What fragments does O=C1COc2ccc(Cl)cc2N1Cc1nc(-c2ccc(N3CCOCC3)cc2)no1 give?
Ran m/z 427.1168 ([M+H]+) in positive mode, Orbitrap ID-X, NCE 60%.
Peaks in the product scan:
383.0928 9
245.1154 9
201.0892 18
200.0816 9 C11H10N3O+
196.0167 8
189.1019 32
171.0914 26
168.0208 69 C8H7ClNO+
159.0787 36 C9H9N3+
145.0757 100
143.0602 9 C9H7N2+
141.0098 26 C7H6ClO+
